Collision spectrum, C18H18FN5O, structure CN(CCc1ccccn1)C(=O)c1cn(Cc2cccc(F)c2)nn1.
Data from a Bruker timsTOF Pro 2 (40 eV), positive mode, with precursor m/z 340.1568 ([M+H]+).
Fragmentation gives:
91.055 ... 11, 94.066 ... 10, 106.066 ... 100, 109.046 ... 97, 118.066 ... 8, 146.061 ... 13, 160.064 ... 14, 191.098 ... 8
CCS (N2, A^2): 184.4
